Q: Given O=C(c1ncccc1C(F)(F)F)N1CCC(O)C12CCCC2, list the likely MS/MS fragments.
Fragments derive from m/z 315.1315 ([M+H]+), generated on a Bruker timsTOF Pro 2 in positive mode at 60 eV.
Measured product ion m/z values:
masses = [77.0392, 79.0549, 81.0706, 91.0549, 105.0704, 126.0157, 146.0217]
heights = [126, 277, 23, 99, 23, 152, 999]
